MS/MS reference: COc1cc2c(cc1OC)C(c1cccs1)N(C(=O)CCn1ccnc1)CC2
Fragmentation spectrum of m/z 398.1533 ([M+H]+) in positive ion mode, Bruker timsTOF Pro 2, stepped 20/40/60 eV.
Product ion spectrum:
strong (>30%): 225.0918 330.1167 [C18H20NO3S+] 398.1537 [C21H24N3O3S+]
medium (5-30%): 190.0873 [C11H12NO2+] 211.0758 213.0381 [C13H9OS+] 218.1184 [C13H16NO2+] 226.0992 228.0612 [C12H10N3S+] 259.0795 [C15H15O2S+]
CCS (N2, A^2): 197.8
